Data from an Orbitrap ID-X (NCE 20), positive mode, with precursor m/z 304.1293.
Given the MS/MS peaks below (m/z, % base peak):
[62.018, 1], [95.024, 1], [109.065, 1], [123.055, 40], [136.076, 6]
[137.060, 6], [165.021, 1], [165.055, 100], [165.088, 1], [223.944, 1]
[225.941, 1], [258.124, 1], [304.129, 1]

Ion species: [M+H]+
Formula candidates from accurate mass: C15H17N3O4 (+0.4 ppm), C7H19ClFN7O3 (-0.6 ppm), C13H19F2N3OS (+1.1 ppm), C15H23ClFNS (-1.2 ppm); 19 CHNOPSFCl formulas within 5 ppm
Give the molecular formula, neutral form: C15H17N3O4
Can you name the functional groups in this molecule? carboxylic acid, amide, methoxy, benzene ring, pyrazole
In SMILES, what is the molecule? CCn1cc(C(=O)NC(C(=O)O)c2ccc(OC)cc2)cn1
